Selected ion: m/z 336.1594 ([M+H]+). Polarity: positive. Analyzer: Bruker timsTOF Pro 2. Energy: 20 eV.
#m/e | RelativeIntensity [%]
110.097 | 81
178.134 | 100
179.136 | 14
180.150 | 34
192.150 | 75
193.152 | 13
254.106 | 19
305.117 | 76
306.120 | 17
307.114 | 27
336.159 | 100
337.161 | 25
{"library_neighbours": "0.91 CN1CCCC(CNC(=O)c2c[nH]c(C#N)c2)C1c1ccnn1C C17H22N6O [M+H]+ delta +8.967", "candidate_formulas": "C12H23FN5O3P (-0.4 ppm), C16H22ClN5O (+2.5 ppm), C11H19F6N5 (-7.0 ppm), C8H23F2N7O3S (-8.9 ppm); 43 CHNOPSFCl formulas within 10 ppm", "formula": "C16H22ClN5O", "rdbe": "8", "smiles": "CN1CCCC(CNC(=O)c2cc(Cl)c[nH]2)C1c1ccnn1C"}
